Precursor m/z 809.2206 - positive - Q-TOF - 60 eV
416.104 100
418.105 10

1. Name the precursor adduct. [2M+Na]+
2. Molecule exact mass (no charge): 393.1147
3. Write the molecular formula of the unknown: C21H19N3O3S
